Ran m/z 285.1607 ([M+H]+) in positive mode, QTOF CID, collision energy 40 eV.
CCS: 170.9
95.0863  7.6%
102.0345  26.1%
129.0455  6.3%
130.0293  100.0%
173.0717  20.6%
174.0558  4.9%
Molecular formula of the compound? C17H20N2O2. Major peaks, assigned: 174.0558 C10H8NO2+, 173.0717 C10H9N2O+, 130.0293 C8H4NO+, 129.0455 C8H5N2+, 102.0345 C7H4N+, 95.0863 C7H11+. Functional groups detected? amide; nitrile; benzene ring; morpholine. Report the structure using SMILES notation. N#Cc1cccc(C(=O)N2CCOCC23CCCCC3)c1. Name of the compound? 3-{4-oxa-1-azaspiro[5.5]undecane-1-carbonyl}benzonitrile.
